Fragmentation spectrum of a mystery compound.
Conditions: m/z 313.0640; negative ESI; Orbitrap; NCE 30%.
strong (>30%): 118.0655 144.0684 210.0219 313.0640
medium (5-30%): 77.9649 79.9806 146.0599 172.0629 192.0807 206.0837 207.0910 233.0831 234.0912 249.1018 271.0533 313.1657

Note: [M-H]- assumed; M = 313.0640 + 1.0073 = 314.0713 Da.
Candidate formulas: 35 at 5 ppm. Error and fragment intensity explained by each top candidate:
C8H13ClF2N6O3 +2.2 ppm, 72%
C16H11FN2O4 +3.2 ppm, 72%
C16H14N2O3S -3.9 ppm, 100%
C12H16ClN4O2P +4.3 ppm, 74%
C8H16ClFN6O2S -4.9 ppm, 100%
Candidate C16H14N2O3S preferred (-3.9 ppm, RDBE 11); candidates such as C8H16ClFN6O2S achieve the same coverage only with more heteroatom kinds.
The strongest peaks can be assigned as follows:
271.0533 C14H11N2O2S-, loss of C2H2O
234.0912 C16H12NO-, loss of HNO2S
233.0831 C16H11NO-, loss of H2NO2S
192.0807 C14H10N-, loss of C2H3NO3S
118.0655 C8H8N-, loss of C8H5NO3S
Structural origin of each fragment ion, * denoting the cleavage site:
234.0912 *c1ccc(-c2c(-c3ccccc3)noc2C)cc1
233.0831 *c1ccc(-c2c(-c3ccccc3)noc2C)cc1
Compound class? Benzenoids > Benzene and substituted derivatives > Benzenesulfonamides
Here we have Valdecoxib, C16H14N2O3S, whose SMILES is Cc1onc(-c2ccccc2)c1-c1ccc(S(N)(=O)=O)cc1.
